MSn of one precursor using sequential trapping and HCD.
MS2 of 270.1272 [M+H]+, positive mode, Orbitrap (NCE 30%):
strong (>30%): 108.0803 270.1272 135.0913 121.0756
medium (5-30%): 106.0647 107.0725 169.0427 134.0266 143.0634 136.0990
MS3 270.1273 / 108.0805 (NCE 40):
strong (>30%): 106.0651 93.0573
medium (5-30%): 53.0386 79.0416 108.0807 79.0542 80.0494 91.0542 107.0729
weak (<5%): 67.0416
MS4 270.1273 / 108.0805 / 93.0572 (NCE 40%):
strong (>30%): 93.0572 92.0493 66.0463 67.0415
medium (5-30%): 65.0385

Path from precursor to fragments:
C12H20N3O2S+, minus C5H10N2O2S gives C7H10N+, minus CH3 gives C6H7N+
- Composition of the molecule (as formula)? C12H19N3O2S
- Structure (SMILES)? CC(c1cccnc1)N(C)S(=O)(=O)N1CCCC1
